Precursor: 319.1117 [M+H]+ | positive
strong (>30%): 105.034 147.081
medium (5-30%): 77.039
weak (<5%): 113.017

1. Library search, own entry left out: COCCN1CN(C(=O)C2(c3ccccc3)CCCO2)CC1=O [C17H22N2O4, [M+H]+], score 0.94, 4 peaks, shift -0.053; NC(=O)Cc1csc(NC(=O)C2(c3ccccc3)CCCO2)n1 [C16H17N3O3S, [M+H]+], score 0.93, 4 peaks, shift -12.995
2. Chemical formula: C16H18N2O3S
3. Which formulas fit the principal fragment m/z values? 147.081 C10H11O+, 113.017 C4H5N2S+, 105.034 C7H5O+, 77.039 C6H5+
4. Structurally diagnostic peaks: 77.039 = phenyl
5. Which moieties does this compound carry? amide, methoxy, benzene ring, thiazole
6. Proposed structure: COCc1csc(NC(=O)C2(c3ccccc3)CCCO2)n1
7. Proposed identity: N-[4-(methoxymethyl)-1,3-thiazol-2-yl]-2-phenyloxolane-2-carboxamide
8. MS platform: Bruker timsTOF Pro 2
9. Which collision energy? 40 eV
10. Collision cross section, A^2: 175.6
